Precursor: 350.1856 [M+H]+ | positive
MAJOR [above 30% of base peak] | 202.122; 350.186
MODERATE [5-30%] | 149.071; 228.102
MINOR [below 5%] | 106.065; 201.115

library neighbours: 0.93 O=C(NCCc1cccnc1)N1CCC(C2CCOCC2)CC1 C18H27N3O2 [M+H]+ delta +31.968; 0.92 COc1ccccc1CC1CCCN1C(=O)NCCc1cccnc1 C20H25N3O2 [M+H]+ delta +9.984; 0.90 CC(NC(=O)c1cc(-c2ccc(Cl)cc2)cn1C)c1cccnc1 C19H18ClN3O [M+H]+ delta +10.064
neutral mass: 349.1790
formula: C21H23N3O2
smiles: CCn1cc(-c2ccc(OC)cc2)cc1C(=O)NC(C)c1cccnc1
name: 1-ETHYL-4-(4-METHOXYPHENYL)-N-[1-(PYRIDIN-3-YL)ETHYL]-1H-PYRROLE-2-CARBOXAMIDE
instrument: Orbitrap ID-X
collision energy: 20% (normalized)
